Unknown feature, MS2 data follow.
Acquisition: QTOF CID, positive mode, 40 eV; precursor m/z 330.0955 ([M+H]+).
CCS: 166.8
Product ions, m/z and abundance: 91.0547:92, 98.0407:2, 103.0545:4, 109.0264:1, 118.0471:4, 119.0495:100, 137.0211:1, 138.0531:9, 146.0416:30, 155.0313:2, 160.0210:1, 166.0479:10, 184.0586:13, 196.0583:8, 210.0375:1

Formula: C15H14F3NO4
Smiles: O=C(C1COc2ccccc21)N1CCC(C(=O)O)(C(F)(F)F)C1
